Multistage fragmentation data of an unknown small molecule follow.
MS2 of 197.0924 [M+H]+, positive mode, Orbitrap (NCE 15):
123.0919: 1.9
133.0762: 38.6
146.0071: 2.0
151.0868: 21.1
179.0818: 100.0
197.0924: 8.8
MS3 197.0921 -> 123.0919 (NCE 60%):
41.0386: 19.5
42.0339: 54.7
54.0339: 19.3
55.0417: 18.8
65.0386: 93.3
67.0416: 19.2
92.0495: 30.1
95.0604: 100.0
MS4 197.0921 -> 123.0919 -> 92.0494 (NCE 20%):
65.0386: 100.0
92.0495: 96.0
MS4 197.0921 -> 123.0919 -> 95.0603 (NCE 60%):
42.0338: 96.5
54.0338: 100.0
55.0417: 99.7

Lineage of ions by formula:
C9H13N2O3+ -(C2H2O3)-> C7H11N2+ -(CH5N)-> C6H6N+
C9H13N2O3+ -(C2H2O3)-> C7H11N2+ -(C2H4)-> C5H7N2+
1. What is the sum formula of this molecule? C9H12N2O3
2. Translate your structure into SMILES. Cn1cc(C(=O)O)c(C2CCOC2)n1
3. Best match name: 1-methyl-3-(oxolan-3-yl)-1H-pyrazole-4-carboxylic acid
